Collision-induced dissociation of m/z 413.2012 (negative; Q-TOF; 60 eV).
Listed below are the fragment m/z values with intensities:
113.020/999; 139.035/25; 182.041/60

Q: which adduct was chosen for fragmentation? [M+HCOO]-
Which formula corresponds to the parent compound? C18H26F2N4O2
Tentative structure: CC(NC(=O)NC1CCN(CC(=O)N(C)C)CC1)c1ccc(F)c(F)c1
